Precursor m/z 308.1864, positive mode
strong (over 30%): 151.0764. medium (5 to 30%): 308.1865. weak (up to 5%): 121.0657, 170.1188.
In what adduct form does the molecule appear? [M+H]+. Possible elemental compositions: C17H25NO4 (+2.5 ppm), C15H27F2NOS (+3.2 ppm), C15H30FNS2 (-4.1 ppm), C18H26FNS (+6.9 ppm); 15 CHNOPSFCl formulas within 10 ppm. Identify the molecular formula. C17H25NO4. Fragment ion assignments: 151.0764 C9H11O2+. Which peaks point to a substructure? 121.0657 = methoxybenzyl. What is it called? N-[(2,4-dimethoxyphenyl)methyl]-N,2-dimethyloxane-3-carboxamide. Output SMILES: COc1ccc(CN(C)C(=O)C2CCCOC2C)c(OC)c1. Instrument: Bruker timsTOF Pro 2. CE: 20 eV. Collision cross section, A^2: 170.7.
